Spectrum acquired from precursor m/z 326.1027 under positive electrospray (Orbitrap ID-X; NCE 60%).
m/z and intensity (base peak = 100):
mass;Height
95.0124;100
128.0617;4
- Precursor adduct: [M+H]+
- Calculate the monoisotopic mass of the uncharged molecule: 325.0950
- What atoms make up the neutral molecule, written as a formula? C18H15NO5
- Write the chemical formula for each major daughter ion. 95.0124 C5H3O2+
- Compound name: 4-[2-(2-furoylamino)ethyl]phenyl 2-furoate
- Connectivity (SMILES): O=C(NCCc1ccc(OC(=O)c2ccco2)cc1)c1ccco1
